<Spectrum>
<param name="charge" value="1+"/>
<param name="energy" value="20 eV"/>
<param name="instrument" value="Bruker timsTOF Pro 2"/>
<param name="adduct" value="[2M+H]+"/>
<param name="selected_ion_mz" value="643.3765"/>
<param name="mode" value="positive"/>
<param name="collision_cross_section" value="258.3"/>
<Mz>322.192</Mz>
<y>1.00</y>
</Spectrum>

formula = C20H23N3O
fragments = 322.192 C20H24N3O+
